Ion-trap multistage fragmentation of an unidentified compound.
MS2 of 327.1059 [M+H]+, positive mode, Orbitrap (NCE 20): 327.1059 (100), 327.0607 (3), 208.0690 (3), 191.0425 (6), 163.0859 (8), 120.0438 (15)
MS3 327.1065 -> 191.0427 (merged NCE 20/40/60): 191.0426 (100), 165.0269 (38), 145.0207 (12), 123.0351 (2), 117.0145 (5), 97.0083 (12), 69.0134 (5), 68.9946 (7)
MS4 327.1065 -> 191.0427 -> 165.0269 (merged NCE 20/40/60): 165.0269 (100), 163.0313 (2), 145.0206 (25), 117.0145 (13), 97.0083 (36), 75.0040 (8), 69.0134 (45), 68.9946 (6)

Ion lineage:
C14H14F3N4O2+ -(C7H8N2O)-> C7H6F3N2O+ -(C2H2)-> C5H4F3N2O+
Question: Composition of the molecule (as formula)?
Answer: C14H13F3N4O2
Question: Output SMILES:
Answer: n1(CCNC(=O)Cc2cccnc2)nc(C(F)(F)F)ccc1=O
